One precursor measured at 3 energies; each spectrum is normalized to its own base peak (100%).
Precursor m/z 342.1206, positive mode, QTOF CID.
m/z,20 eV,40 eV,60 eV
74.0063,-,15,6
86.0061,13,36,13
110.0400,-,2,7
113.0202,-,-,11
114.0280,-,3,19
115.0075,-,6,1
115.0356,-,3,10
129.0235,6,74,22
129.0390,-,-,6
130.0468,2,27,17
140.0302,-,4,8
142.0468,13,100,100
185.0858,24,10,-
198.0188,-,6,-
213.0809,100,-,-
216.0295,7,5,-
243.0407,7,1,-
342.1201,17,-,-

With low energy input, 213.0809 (C8H13N4OS+) is the prominent product ion; with high energy input, 142.0468 (C7H6F2N+) is.
In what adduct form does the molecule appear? [M+H]+. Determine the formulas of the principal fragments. 213.0809 C8H13N4OS+, 185.0858 C7H13N4S+, 142.0468 C7H6F2N+, 130.0468 C6H6F2N+, 129.0235 C3H5N4S+, 115.0356 C6H5F2+, 114.0280 C6H4F2+, 113.0202 C6H3F2+. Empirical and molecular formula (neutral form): C14H17F2N5OS. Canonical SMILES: C(SCc1nnnn1CCCC)C(=O)Nc1ccc(F)c(F)c1.
